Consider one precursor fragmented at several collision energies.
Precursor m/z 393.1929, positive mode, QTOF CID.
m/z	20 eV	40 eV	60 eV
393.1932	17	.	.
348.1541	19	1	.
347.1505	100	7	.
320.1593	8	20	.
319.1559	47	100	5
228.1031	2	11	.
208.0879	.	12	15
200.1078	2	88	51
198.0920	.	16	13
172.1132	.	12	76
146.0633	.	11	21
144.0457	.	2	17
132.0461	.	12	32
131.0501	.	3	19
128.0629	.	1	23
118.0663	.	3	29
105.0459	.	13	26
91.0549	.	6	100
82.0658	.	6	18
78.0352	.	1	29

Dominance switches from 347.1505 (C20H19N4O2+) to 91.0549 (C7H7+) across the collision energy range.
Adduct: [M+H]+
Fragments: 347.1505 C20H19N4O2+, 319.1559 C19H19N4O+, 228.1031 C14H14NO2+, 200.1078 C13H14NO+, 198.0920 C13H12NO+, 172.1132 C12H14N+, 144.0457 C9H6NO+, 132.0461 C8H6NO+
Formula: C22H24N4O3
Name: 2-ethoxy-2-phenyl-1-{4-[3-(pyridin-2-yl)-1,2,4-oxadiazol-5-yl]piperidin-1-yl}ethan-1-one
Smiles: CCOC(C(=O)N1CCC(c2nc(-c3ccccn3)no2)CC1)c1ccccc1
